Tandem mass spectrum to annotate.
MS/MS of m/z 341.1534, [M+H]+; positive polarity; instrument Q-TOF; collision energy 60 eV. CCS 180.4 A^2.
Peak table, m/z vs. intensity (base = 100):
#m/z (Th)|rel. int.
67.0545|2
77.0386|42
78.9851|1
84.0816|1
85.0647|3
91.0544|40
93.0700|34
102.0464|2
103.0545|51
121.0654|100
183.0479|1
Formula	C16H24N2O4S
Name	1-[1-(4-methanesulfonylphenyl)ethyl]-1-methyl-3-[(oxolan-2-yl)methyl]urea
Smiles	CC(c1ccc(S(C)(=O)=O)cc1)N(C)C(=O)NCC1CCCO1
